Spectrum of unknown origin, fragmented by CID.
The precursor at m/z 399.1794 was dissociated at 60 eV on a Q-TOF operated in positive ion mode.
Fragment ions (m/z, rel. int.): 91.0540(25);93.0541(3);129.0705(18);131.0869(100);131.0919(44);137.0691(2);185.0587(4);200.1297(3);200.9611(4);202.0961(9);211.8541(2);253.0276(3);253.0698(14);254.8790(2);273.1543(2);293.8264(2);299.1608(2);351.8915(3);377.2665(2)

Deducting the [M+Na]+ adduct from the precursor gives 399.1794 - 22.9892 = 376.1902 Da.
Got 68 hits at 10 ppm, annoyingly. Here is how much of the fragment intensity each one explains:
C22H24N4O2 +0.7 ppm, 93%
C15H24N10S -1.1 ppm, 94%
C19H25FN4O3 -2.4 ppm, 94%
C17H25ClN8 +2.9 ppm, 93%
C12H25FN10OS -4.2 ppm, 94%
Tie-break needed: C22H24N4O2 = C15H24N10S on fragment coverage. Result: C22H24N4O2 (+0.7 ppm, RDBE 13).
How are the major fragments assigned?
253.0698 C11H10N4NaO2+, loss of C11H14
131.0869 C10H11+, loss of C12H13N4NaO2
129.0705 C10H9+, loss of C12H15N4NaO2
91.0540 C7H7+, loss of C15H17N4NaO2; benzyl/tropylium
Interpreted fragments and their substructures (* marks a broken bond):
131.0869 *C1CCCc2ccccc21
129.0705 *C1CCCc2ccccc21
91.0540 *Cc1ccccc1*
Annotation: Cc1oc(-c2cnn(C)c2)nc1C(=O)N(C1CC1)C1CCCc2ccccc21, C22H24N4O2
